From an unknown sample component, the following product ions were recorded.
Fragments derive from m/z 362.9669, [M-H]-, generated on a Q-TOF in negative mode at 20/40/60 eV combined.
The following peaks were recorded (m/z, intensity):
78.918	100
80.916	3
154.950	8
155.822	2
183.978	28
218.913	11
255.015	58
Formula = C11H13BrN2O5S
Smiles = CNC(=O)CN(C)S(=O)(=O)c1ccc(C(=O)O)c(Br)c1
